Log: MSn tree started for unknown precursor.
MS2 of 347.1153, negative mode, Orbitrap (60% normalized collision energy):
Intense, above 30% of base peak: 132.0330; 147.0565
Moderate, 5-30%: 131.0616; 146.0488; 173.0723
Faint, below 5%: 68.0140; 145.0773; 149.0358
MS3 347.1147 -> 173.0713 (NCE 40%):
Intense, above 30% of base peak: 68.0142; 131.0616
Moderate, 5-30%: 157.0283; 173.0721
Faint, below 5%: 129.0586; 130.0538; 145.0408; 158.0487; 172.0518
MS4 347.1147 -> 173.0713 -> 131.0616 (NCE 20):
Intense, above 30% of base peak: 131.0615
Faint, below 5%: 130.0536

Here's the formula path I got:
C19H15N4O3- -(C9H6N2O2)-> C10H9N2O- -(C2H2O)-> C8H7N2-
{"adduct": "[M-H]-", "formula": "C19H16N4O3", "smiles": "c1(C(=O)Nc2ccc(C)c(-c3ncco3)c2)ccc2[nH]c(=O)n(C)c2c1"}
